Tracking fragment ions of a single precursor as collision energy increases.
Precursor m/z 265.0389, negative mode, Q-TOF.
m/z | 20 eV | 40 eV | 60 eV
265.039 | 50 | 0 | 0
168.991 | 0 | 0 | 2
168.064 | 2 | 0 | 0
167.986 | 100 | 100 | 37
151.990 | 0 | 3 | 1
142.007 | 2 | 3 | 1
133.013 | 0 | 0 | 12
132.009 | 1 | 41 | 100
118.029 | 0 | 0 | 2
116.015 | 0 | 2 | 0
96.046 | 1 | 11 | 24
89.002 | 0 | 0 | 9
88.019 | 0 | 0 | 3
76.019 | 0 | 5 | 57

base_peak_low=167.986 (C7H3ClNO2-); base_peak_high=132.009 (C7H2NO2-)
ADDUCT: [M-H]-
FRAGMENTS: 167.986 C7H3ClNO2-, 132.009 C7H2NO2-, 96.046 C5H6NO-, 76.019 C5H2N-
FORMULA: C12H11ClN2O3
SMILES: Cc1nc(C)c(C(=O)Nc2ccc(Cl)cc2O)o1
